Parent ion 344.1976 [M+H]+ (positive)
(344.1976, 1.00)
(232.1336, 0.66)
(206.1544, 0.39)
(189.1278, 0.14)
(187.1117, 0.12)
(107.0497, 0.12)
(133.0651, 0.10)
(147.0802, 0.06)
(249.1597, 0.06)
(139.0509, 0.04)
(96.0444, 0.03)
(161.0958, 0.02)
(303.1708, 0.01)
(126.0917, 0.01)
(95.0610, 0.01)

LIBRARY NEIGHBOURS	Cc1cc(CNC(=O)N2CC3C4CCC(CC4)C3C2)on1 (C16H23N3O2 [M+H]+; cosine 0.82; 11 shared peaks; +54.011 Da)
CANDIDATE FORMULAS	C19H25N3O3 (+2.1 ppm), C16H32ClF2NS (-2.6 ppm), C17H30NO4P (-2.7 ppm), C11H29N5O5S (+4.0 ppm), C13H26N7O2P (+5.1 ppm); 40 CHNOPSFCl formulas within 10 ppm
FORMULA	C19H25N3O3
PRECURSOR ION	C19H26N3O3+
FRAGMENTS	232.1336 C14H18NO2+, 206.1544 C13H20NO+, 189.1278 C13H17O+, 187.1117 C13H15O+, 107.0497 C7H7O+
DIAGNOSTIC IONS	107.0497 = hydroxybenzyl
SMILES	Cc1cc(CNC(=O)N2CCC(CCc3ccc(O)cc3)CC2)on1
INSTRUMENT	Bruker timsTOF Pro 2
COLLISION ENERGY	20 eV
CCS	191.4
